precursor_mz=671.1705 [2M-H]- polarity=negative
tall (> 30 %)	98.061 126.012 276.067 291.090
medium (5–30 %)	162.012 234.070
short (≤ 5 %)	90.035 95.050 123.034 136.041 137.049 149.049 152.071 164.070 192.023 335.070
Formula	C16H17ClN2O4
Fragments	291.090 C15H16ClN2O2-, 162.012 C9H5ClN-, 126.012 C6H5ClN-, 98.061 C5H8NO-, 95.050 C6H7O-
Rdbe	9
Smiles	CN(C(=O)C1(C(=O)O)CC1)C1CCN(c2ccccc2Cl)C1=O
Instrument	Bruker timsTOF Pro 2
Collision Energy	60 eV
Ccs	240.9
